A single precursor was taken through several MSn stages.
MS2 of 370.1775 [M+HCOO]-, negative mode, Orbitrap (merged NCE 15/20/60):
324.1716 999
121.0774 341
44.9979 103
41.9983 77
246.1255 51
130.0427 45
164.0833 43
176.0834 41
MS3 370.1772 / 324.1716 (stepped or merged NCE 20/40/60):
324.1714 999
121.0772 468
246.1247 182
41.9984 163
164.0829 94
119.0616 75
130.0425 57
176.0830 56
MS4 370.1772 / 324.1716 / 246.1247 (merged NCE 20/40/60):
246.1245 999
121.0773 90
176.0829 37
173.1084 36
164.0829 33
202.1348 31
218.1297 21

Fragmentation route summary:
C20H24N3O4-, minus CH2O2 gives C19H22N3O2-, minus C6H6 gives C13H16N3O2-
Question: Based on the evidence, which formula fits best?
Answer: C19H23N3O2
Question: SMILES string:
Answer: O=C(NCC1(C(O)c2ccccc2)CC1)c1n[nH]c2c1CCCC2
